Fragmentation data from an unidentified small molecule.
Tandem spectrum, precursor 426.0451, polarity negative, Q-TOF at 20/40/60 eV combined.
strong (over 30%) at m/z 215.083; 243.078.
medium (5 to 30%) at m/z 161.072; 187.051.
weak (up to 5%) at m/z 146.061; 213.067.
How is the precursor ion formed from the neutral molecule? [M-H]-. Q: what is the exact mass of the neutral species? 427.0532. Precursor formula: C20H17BrN3O3-. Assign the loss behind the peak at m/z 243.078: C7H6BrN. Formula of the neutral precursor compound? C20H18BrN3O3. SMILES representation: O=C1CCc2cc(NC(=O)C3CC(=O)N(c4ccccc4Br)C3)ccc2N1.
